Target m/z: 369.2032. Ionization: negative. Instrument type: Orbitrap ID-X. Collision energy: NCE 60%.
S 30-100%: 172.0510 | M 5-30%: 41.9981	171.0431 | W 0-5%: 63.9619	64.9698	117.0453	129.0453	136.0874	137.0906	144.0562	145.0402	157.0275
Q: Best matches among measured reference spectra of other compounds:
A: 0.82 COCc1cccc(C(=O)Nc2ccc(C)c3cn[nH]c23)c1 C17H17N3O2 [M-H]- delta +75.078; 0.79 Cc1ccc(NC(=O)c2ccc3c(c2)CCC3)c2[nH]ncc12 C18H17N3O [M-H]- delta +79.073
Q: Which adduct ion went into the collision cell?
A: [M-H]-
Q: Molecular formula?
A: C19H26N6O2
Q: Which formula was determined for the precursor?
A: C19H25N6O2-
Q: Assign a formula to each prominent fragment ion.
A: 172.0510 C9H6N3O-, 145.0402 C8H5N2O-, 136.0874 C7H10N3-, 117.0453 C7H5N2-, 41.9981 CNO-
Q: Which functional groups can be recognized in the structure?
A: urea; benzene ring; piperidine; pyrazole
Q: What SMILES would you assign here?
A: CCN1CCN(C2CCN(C(=O)Nc3ccc(C)c4cn[nH]c34)CC2)C1=O
